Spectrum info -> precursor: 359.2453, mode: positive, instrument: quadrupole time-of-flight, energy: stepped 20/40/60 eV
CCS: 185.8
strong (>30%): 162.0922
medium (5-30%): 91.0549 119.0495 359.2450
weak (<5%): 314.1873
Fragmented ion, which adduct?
[M+H]+
Interpret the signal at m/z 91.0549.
C7H7+
Are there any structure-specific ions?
91.0549 = benzyl/tropylium
Which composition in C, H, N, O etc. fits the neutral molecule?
C20H30N4O2
Enter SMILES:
CN(C)Cc1ccccc1C(=O)N1CCN(C2CCCCNC2=O)CC1
Molecule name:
3-(4-{2-[(dimethylamino)methyl]benzoyl}piperazin-1-yl)azepan-2-one
